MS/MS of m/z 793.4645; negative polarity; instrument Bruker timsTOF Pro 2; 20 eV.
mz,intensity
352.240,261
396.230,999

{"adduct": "[2M-H]-", "formula": "C23H31N3O3", "smiles": "Cc1nn(CC(C)C)c(C)c1CC(=O)N1CCC(C(=O)O)(c2ccccc2)CC1"}
